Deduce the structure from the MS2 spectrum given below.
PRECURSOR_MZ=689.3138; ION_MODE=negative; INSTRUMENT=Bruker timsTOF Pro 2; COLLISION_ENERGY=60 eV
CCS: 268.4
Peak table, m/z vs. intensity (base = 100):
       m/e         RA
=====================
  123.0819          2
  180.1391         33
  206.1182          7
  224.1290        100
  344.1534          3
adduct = [2M-H]-
formula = C16H27NO5S
smiles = CC(CS(C)(=O)=O)N(C(=O)CC1(CC(=O)O)CCCC1)C1CC1
name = 2-(1-{[cyclopropyl(1-methanesulfonylpropan-2-yl)carbamoyl]methyl}cyclopentyl)acetic acid
